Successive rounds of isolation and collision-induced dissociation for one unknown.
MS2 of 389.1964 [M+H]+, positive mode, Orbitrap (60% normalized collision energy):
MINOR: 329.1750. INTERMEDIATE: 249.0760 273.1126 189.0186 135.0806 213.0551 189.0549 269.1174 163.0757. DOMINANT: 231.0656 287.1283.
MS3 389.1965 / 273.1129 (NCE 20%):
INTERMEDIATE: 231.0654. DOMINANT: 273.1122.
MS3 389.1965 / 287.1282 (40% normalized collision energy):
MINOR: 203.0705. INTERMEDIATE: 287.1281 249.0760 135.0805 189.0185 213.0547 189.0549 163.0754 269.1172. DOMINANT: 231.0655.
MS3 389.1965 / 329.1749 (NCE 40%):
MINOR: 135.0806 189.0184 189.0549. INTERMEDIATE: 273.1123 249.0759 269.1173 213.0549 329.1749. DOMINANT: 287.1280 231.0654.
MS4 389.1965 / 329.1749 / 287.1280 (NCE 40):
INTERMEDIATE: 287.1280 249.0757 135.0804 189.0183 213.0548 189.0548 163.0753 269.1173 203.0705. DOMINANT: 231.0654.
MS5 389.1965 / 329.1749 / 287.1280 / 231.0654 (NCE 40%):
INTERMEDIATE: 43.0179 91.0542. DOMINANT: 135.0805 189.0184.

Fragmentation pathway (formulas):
C22H29O6+, minus C6H12O2 gives C16H17O4+
C22H29O6+, minus C5H10O2 gives C17H19O4+
C22H29O6+, minus C2H4O2 gives C20H25O4+, minus C3H6 gives C17H19O4+, minus C4H8 gives C13H11O4+
Formula: C22H28O6
Smiles: CCCC(CC(=O)O)c1c2c(c(O)c3c1OC(C)C(C)C3=O)C=CC(C)(C)O2
Name: Isoapetalic acid
Main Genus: Calophyllum
